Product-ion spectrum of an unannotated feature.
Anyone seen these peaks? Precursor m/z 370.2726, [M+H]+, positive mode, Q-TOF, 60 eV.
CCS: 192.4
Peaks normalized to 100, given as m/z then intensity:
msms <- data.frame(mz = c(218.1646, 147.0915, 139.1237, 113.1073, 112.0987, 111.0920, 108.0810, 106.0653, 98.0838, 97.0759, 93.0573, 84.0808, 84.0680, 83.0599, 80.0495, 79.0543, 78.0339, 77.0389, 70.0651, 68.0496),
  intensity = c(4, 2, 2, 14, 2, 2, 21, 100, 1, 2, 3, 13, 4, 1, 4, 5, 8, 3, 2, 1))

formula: C20H31N7
groups: tertiary amine; pyridine; piperazine
smiles: CC(c1cccnc1)N1CCN(C(C)c2nnnn2C2CCCCC2)CC1
